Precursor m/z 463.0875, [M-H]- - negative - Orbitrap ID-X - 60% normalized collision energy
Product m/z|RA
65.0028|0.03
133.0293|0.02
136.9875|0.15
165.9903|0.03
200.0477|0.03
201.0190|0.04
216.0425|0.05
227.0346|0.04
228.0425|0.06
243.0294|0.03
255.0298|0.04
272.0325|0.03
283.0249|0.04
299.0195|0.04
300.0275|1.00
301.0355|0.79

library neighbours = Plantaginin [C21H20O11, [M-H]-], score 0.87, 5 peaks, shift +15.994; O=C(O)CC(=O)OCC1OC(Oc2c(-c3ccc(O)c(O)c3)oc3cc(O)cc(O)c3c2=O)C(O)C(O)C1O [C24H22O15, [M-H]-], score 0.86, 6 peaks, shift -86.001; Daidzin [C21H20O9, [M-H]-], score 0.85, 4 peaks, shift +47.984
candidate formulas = C21H20O12 (-1.5 ppm), C17H28Cl2F2N2O2S2 (+2.3 ppm), C16H17FN10O2S2 (-2.9 ppm), C14H20N6O10S (-3.0 ppm); 208 CHNOPSFCl formulas within 5 ppm
formula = C21H20O12
neutral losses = C6H10O5 (an anhydrohexose) to 301.0355; C6H12O6 (a hexose) to 283.0249
name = 6-Hydroxyluteolin 7-glucoside
smiles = O=c1cc(-c2ccc(O)c(O)c2)oc2cc(OC3OC(CO)C(O)C(O)C3O)c(O)c(O)c12
reported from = Globularia alypum, Salvia rosmarinus, Salvia officinalis
